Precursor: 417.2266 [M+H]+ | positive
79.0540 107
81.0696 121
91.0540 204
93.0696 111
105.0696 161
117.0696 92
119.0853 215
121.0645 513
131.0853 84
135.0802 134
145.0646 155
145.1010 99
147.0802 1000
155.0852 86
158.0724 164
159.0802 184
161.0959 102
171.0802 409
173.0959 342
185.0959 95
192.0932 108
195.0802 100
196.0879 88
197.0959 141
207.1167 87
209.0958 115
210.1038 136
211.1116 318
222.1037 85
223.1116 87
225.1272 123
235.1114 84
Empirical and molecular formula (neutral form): C24H32O6
Write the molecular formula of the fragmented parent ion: C24H33O6+
Write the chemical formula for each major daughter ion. 171.0802 C12H11O+; 147.0802 C10H11O+; 121.0645 C8H9O+
Any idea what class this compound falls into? Hydroxysteroids
Suggested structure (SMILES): CC1(C)OC2CC3C4CCC5=CC(=O)C=CC5(C)C4C(O)CC3(C)C2(C(=O)CO)O1
Common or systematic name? Desonide
MS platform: Orbitrap ID-X
Energy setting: NCE 60
